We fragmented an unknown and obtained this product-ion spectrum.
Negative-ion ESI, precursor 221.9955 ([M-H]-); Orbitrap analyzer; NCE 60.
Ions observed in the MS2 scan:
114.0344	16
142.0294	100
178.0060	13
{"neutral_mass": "223.0036", "precursor_ion": "C10H5ClNO3-", "fragments": "178.0060 C9H5ClNO-; 142.0294 C9H4NO-; 114.0344 C8H4N-", "neutral_losses": "CO2 (carbon dioxide) to 178.0060", "formula": "C10H6ClNO3", "rdbe": "8", "class": "Organoheterocyclic compounds > Quinolines and derivatives > Quinoline carboxylic acids", "groups": "carboxylic acid; benzene ring; pyridine; aryl chloride", "name": "7-Chlorokynurenic acid", "smiles": "O=C(O)c1cc(=O)c2ccc(Cl)cc2[nH]1"}
